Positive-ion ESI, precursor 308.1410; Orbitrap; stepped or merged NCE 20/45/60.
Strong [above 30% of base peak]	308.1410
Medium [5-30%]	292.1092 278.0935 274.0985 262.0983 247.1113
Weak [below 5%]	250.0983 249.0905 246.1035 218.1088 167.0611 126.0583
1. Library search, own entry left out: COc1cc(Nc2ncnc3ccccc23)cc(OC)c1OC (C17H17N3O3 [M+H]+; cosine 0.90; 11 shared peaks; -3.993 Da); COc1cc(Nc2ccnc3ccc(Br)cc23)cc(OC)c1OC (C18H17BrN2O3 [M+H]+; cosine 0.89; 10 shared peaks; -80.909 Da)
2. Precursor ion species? [M+H]+
3. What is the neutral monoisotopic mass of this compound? 307.1332
4. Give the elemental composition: C15H18FN3O3
5. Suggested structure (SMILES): CCc1ncnc(Nc2cc(OC)c(OC)c(OC)c2)c1F
6. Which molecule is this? 6-Ethyl-5-fluoro-N-(3,4,5-trimethoxyphenyl)pyrimidin-4-amine
